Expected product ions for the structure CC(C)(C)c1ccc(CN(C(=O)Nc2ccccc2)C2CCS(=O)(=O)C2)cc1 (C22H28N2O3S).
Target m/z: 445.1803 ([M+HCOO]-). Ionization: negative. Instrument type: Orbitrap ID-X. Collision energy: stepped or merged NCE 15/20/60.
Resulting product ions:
	399.1740 (16)
	281.1648 (64)
	188.1071 (4)
	92.0499 (100)
